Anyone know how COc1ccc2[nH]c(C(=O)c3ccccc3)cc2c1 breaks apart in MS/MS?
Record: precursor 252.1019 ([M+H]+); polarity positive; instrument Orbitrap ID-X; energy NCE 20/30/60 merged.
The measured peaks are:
Product m/z	I(rel)	label
77.038	5	C6H5+
95.049	32
105.033	100	C7H5O+
252.102	9	C16H14NO2+
